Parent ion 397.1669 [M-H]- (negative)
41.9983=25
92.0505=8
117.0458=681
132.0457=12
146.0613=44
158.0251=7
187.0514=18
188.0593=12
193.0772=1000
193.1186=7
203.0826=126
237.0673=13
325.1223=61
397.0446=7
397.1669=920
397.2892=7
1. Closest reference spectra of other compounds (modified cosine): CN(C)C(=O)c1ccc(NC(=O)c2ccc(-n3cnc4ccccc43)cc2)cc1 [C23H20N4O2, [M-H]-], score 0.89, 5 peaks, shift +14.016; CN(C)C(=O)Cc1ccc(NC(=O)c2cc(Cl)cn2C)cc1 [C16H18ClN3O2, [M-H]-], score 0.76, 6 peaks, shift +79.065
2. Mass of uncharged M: 398.1743
3. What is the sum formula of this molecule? C24H22N4O2
4. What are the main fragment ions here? 203.0826 C11H11N2O2-, 193.0772 C13H9N2-, 146.0613 C9H8NO-, 117.0458 C7H5N2-
5. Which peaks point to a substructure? 41.9983 = cyanate
6. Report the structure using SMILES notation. CN(C)C(=O)Cc1ccc(NC(=O)c2ccc(-n3cnc4ccccc43)cc2)cc1
7. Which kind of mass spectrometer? Orbitrap ID-X
8. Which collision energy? NCE 20/45/60 merged
